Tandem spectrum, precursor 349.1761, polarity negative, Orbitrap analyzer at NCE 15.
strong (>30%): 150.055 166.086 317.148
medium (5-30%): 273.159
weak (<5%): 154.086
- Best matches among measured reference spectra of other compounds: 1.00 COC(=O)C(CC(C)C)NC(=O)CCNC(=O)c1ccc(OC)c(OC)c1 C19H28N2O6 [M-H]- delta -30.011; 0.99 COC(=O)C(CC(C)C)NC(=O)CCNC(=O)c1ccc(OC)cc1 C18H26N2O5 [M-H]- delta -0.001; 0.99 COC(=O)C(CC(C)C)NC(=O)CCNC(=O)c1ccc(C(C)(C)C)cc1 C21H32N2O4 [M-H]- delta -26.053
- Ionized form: [M-H]-
- Neutral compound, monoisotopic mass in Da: 350.1842
- Best-fit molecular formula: C18H26N2O5
- Sum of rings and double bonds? 7
- SMILES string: COC(=O)C(CC(C)C)NC(=O)CCNC(=O)c1cccc(OC)c1
